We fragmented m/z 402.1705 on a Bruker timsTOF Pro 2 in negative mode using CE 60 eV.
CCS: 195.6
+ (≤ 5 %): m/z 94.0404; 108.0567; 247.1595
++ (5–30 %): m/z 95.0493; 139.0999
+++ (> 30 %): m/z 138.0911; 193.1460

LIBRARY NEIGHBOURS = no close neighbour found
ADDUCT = [M-H]-
CANDIDATE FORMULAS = C20H26ClN5O2 (+0.7 ppm), C20H28F3NO2S (-3.7 ppm), C16H34ClNO6S (-4.4 ppm); 96 CHNOPSFCl formulas within 10 ppm
FORMULA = C20H26ClN5O2
FRAGMENTS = 193.1460 C10H17N4-; 139.0999 C6H11N4-; 95.0493 C6H7O-
SMILES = n1nc(CCCNC(=O)CCNC(=O)c2ccc(Cl)cc2)n2c1CCCCC2
